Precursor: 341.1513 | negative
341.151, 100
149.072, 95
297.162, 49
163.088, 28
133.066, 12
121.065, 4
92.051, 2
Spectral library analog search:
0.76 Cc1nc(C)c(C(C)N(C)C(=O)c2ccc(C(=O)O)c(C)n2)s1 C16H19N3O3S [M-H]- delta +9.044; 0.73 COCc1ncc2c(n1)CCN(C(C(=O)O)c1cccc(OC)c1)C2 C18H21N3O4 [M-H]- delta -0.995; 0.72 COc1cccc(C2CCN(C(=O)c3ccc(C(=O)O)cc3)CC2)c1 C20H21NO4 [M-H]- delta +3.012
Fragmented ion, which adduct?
[M-H]-
Formula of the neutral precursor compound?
C19H22N2O4
What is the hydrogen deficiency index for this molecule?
10
Annotated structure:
COc1ccccc1CC(C)N(C)C(=O)c1ccc(C(=O)O)c(C)n1
Instrument:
Bruker timsTOF Pro 2
Energy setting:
20 eV
Collision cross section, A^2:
179.9
